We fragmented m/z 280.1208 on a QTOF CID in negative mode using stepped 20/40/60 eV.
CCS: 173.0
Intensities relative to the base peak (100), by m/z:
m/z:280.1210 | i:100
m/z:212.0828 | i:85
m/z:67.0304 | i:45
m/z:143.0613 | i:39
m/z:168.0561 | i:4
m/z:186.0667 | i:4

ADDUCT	[M-H]-
NEUTRAL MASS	281.1277
FRAGMENTS	212.0828 C12H10N3O-, 186.0667 C10H8N3O-, 168.0561 C10H6N3-, 143.0613 C9H7N2-, 67.0304 C3H3N2-
FORMULA	C15H15N5O
RDBE	11
SMILES	O=C(NCCn1ccnc1)c1cc(-c2ccccc2)[nH]n1
NAME	N-[2-(1H-imidazol-1-yl)ethyl]-5-phenyl-1H-pyrazole-3-carboxamide
